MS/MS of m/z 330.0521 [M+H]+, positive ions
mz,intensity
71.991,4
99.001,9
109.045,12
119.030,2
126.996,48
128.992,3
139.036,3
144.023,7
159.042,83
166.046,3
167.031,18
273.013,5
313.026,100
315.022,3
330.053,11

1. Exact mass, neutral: 329.0446
2. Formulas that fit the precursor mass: C13H10F3N3O2S (+0.7 ppm), C8H13F2N5O3S2 (+6.2 ppm), C10H12Cl2F3N5 (+8.0 ppm); 87 CHNOPSFCl formulas within 10 ppm
3. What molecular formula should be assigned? C13H10F3N3O2S
4. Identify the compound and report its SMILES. NC(=O)c1csc(NC(=O)Cc2cccc(C(F)(F)F)c2)n1
5. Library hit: 2-{2-[3-(trifluoromethyl)phenyl]acetamido}-1,3-thiazole-4-carboxamide
6. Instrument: Bruker timsTOF Pro 2
7. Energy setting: stepped 20/40/60 eV
8. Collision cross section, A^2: 172.0
